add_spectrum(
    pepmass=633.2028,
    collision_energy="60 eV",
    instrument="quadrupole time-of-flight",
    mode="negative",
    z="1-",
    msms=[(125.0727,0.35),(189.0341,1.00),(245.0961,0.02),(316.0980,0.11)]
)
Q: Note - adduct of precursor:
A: [2M-H]-
Q: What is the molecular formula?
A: C12H19N3O5S
Q: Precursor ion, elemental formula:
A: C24H37N6O10S2-
Q: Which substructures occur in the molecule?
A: carboxylic acid; methoxy; sulfonamide; piperidine; pyrazole
Q: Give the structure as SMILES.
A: COCCn1cc(S(=O)(=O)N2CCCCC2C(=O)O)cn1
